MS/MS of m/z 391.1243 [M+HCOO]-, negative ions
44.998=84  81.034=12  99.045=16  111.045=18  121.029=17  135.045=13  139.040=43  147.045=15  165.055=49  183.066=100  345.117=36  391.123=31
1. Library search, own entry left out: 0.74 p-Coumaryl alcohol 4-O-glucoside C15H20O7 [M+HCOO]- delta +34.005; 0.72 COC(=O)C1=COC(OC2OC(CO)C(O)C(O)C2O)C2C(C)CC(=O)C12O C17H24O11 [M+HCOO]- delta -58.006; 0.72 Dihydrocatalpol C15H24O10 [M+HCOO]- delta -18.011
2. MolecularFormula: C15H22O9
3. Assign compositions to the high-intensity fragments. 345.117 C15H21O9-; 183.066 C9H11O4-; 165.055 C9H9O3-; 139.040 C7H7O3-; 44.998 CHO2-
4. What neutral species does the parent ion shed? CH2O2 (formic acid from the adduct) to 345.117
5. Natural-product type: Terpenoids; Monoterpenoids
6. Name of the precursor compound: Aucubin
7. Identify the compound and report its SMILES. C1(OC2OC(CO)C(O)C(O)C2O)OC=CC2C(O)C=C(CO)C12
8. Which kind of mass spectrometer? Orbitrap ID-X, MSn scans merged into one pseudo-MS2
9. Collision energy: merged NCE 15/20/40/60
